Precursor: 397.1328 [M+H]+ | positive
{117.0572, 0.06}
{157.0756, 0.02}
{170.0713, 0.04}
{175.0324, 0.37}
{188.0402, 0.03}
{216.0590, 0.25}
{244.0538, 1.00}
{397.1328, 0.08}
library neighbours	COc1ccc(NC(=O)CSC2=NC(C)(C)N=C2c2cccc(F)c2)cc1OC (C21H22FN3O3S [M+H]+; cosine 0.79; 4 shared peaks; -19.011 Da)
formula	C20H20N4O3S
fragments	244.0538 C12H10N3OS+; 216.0590 C11H10N3S+; 117.0572 C8H7N+
smiles	N(C(=O)CSc1cc(-c2ccccn2)nc(C)n1)c1ccc(OC)c(OC)c1
instrument	Orbitrap ID-X
collision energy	stepped or merged NCE 20/30/60
